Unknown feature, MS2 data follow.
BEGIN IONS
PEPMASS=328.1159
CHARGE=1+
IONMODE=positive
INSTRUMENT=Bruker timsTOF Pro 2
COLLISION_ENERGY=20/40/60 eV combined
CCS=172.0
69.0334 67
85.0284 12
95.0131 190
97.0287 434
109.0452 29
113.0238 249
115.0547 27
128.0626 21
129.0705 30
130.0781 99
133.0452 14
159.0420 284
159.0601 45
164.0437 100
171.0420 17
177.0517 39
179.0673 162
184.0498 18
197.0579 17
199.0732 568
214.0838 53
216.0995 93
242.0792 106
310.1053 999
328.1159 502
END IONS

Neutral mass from [M+H]+: 328.1159 - 1.0073 = 327.1086 Da.
How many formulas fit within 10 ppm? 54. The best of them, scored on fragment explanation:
C16H16F3NO3 +1.2 ppm, 100%
C14H13N7O3 +1.9 ppm, 98%
C10H17F3N5O2P +4.4 ppm, 100%
C12H23FNO4PS +5.1 ppm, 98%
Coverage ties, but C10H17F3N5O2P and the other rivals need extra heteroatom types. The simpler C16H16F3NO3 is right (+1.2 ppm; RDBE 8).
MS2 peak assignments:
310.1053 C16H15F3NO2+, loss of water (H2O)
199.0732 C11H10F3+, loss of C5H7NO3
159.0420 C8H6F3+, loss of C8H11NO3
113.0238 C5H5O3+, loss of C11H12F3N
97.0287 C5H5O2+, loss of C11H12F3NO
Substructures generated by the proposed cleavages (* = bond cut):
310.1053 *C(=O)C1(C(=O)N2CCC(c3cccc(C(F)(F)F)c3)C2)CC1
199.0732 *CCC(C*)c1cccc(C(F)(F)F)c1
159.0420 *C(*)c1cccc(C(F)(F)F)c1
113.0238 *C(=O)C1(C(=O)O)CC1
Conclusion: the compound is O=C(N1CCC(c2cccc(C(F)(F)F)c2)C1)C1(C(=O)O)CC1, formula C16H16F3NO3.
